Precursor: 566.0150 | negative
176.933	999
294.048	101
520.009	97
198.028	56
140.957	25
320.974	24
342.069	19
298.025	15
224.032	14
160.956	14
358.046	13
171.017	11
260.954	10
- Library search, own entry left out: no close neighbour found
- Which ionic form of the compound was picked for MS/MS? [M+HCOO]-
- Exact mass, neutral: 521.0191
- Suggest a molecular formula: C20H16Cl2F3N3O4S
- What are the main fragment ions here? 176.933 C6H3Cl2S-
- Can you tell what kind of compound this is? Organoheterocyclic compounds > Azoles > Triazoles
- Enter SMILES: Fc1c(F)cc(-c2cn(C3C(O)C(CO)OC(Sc4ccc(Cl)c(Cl)c4)C3O)nn2)cc1F
- MS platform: Orbitrap ID-X
- Energy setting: merged NCE 15/20/60
